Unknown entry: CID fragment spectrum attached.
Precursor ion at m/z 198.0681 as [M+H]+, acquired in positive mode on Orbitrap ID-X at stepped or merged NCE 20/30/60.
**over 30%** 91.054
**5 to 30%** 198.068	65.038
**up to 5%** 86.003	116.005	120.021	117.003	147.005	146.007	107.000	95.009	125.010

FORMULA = C10H12ClNO
NAME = Beclamide
SMILES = O=C(CCCl)NCc1ccccc1
